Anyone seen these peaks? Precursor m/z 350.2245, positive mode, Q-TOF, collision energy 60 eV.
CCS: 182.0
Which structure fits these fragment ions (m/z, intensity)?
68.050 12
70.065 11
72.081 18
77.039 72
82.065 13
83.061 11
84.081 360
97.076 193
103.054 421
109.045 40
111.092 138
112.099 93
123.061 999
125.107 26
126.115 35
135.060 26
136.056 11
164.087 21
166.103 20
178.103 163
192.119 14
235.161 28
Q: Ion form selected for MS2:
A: [M+H]+
Q: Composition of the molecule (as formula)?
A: C19H28FN3O2
Q: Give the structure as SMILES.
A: CC(C(=O)N1CCOCC1)N1CCN(CCc2ccccc2F)CC1
